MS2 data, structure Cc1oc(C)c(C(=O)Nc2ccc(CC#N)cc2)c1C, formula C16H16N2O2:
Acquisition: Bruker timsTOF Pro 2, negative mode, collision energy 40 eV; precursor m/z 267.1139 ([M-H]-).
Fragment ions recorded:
- > 30 %: 157.0404, 131.0612
- 5–30 %: 135.0442, 109.0656, 93.0345
- ≤ 5 %: 267.1165, 107.0510
